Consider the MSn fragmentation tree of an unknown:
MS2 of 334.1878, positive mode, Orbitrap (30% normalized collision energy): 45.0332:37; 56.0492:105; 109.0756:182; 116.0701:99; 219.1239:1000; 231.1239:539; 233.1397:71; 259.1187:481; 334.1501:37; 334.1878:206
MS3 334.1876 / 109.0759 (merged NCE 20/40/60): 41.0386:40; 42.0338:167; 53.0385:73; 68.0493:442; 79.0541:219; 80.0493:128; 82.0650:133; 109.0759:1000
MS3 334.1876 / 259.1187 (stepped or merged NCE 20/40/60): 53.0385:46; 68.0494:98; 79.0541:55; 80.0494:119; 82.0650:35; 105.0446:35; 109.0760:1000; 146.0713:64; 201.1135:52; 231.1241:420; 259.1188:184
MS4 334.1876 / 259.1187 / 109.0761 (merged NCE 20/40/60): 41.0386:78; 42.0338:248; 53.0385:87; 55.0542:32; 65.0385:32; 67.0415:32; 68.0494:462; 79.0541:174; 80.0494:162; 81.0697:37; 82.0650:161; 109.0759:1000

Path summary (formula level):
C16H24N5O3+, minus C10H15N3O3 gives C6H9N2+
C16H24N5O3+, minus C3H9NO gives C13H15N4O2+, minus C7H6N2O2 gives C6H9N2+
adduct	[M+H]+
formula	C16H23N5O3
smiles	CCc1cc(=O)n(CC(=O)NCCOC)c(-n2nc(C)cc2C)n1
name	2-(2-(3,5-dimethyl-1H-pyrazol-1-yl)-4-ethyl-6-oxopyrimidin-1(6H)-yl)-N-(2-methoxyethyl)acetamide
